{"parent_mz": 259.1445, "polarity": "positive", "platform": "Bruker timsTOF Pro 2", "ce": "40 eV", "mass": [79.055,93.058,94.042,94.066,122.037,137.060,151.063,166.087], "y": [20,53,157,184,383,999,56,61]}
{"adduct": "[M+H]+", "neutral_mass": "258.1368", "precursor_ion": "C15H19N2O2+", "fragments": "137.060 C8H9O2+; 122.037 C7H6O2+; 94.066 C6H8N+", "formula": "C15H18N2O2", "rdbe": "8", "groups": "phenol; methoxy; tertiary amine; benzene ring; pyridine", "smiles": "COc1ccc(CN(C)Cc2cccnc2)cc1O"}
